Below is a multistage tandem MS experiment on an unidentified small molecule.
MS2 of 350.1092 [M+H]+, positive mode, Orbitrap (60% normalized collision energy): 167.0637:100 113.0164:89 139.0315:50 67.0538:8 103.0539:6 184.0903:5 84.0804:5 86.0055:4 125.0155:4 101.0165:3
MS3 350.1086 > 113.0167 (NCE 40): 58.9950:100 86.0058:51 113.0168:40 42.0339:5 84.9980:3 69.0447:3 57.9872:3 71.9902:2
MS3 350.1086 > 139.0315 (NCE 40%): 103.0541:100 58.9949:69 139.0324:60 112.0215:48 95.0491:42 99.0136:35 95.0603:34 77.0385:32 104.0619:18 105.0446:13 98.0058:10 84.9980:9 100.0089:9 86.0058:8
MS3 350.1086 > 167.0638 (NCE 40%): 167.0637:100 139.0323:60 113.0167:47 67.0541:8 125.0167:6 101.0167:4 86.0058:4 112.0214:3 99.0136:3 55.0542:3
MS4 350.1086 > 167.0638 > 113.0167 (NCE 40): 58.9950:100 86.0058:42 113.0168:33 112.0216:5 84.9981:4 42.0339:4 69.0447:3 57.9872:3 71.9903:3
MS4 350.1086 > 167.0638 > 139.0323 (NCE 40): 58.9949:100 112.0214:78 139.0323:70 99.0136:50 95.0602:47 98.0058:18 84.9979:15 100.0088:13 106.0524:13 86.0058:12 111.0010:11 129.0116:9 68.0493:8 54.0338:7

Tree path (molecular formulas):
C17H21ClN3OS+ -(C13H16ClNO)-> C4H5N2S+
C17H21ClN3OS+ -(C9H13N3OS)-> C8H8Cl+
C17H21ClN3OS+ -(C9H10ClNO)-> C8H11N2S+ -(C4H6)-> C4H5N2S+
C17H21ClN3OS+ -(C9H10ClNO)-> C8H11N2S+ -(C2H4)-> C6H7N2S+
{"formula": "C17H20ClN3OS", "smiles": "N1(c2nccs2)CCCC1CNC(=O)CCc1cccc(Cl)c1"}
